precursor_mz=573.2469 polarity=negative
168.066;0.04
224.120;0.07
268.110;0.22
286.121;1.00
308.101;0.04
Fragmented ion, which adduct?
[2M-H]-
Determine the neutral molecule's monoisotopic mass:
287.1270
Formula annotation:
C15H17N3O3
Label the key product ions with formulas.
286.121 C15H16N3O3-; 268.110 C15H14N3O2-; 224.120 C14H14N3-; 168.066 C8H10NO3-
Putative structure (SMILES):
O=C(NC1CCC(C(=O)O)CC1)c1cc2cccnc2[nH]1
MS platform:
Bruker timsTOF Pro 2
CE:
20/40/60 eV combined
Collision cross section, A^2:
239.1
